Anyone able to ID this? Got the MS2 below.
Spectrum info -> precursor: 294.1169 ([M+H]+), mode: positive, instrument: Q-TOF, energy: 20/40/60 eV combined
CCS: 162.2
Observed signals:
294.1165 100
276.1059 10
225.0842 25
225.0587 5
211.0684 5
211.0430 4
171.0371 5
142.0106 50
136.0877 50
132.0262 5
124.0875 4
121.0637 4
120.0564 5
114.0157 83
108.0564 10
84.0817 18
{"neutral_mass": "293.1088", "precursor_ion": "C13H14F2N5O+", "fragments": "276.1059 C13H12F2N5+; 225.0842 C11H11F2N2O+; 142.0106 C6H2F2NO+; 114.0157 C5H2F2N+; 84.0817 C5H10N+", "neutral_losses": "H2O (water) to 276.1059", "diagnostic_ions": "84.0817 = tetrahydropyridinium (piperidine type)", "formula": "C13H13F2N5O", "rdbe": "9", "groups": "amide, pyridine, piperidine, aryl fluoride", "smiles": "O=C(c1ncc(F)cc1F)N1CCCCC1c1nc[nH]n1"}
